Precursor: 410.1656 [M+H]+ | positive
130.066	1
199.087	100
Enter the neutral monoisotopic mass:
409.1572
Give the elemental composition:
C21H23N5O2S
Assigned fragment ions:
199.087 C12H11N2O+
SMILES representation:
n1(-c2ccccc2)nc(C)c(C(=O)N2CCCC(C(=O)Nc3nccs3)C2)c1C
Which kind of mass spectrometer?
Bruker timsTOF Pro 2
Which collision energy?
40 eV
CCS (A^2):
199.6
